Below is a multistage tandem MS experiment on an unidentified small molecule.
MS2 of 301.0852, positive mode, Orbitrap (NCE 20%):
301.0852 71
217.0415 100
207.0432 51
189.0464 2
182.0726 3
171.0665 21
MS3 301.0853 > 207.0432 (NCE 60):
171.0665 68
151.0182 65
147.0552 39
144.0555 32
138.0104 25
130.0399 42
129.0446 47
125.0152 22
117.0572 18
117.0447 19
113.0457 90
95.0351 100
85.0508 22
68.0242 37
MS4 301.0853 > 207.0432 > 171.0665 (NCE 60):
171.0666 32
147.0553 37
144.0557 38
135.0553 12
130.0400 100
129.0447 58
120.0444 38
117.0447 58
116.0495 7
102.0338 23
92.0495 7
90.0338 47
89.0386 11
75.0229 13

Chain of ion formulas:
C15H14ClN4O+ -(C6H6O)-> C9H8ClN4+ -(ClH)-> C9H7N4+
{"adduct": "[M+H]+", "formula": "C15H13ClN4O", "smiles": "Clc1ccccc1C1CC(c2ccco2)n2ncnc2N1"}
